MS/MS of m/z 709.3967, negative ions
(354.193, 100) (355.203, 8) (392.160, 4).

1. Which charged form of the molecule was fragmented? [2M-H]-
2. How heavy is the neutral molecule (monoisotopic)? 355.2008
3. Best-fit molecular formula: C19H25N5O2
4. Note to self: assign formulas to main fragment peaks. 354.193 C19H24N5O2-
5. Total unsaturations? 10
6. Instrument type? Bruker timsTOF Pro 2
7. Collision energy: 20 eV
8. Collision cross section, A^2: 263.9
